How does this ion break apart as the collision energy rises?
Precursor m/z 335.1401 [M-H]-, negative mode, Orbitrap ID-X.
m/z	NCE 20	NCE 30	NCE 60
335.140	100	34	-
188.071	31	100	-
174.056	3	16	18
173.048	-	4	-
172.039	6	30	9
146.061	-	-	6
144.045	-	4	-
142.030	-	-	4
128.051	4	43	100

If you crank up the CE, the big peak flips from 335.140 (C20H19N2O3-) to 128.051 (C9H6N-).
Which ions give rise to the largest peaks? 188.071 C11H10NO2-; 174.056 C10H8NO2-; 172.039 C10H6NO2-; 128.051 C9H6N-
Formula: C20H20N2O3
Best-matching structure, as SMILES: COC(=O)c1cn(CC(=O)Nc2cccc(C)c2C)c2ccccc12
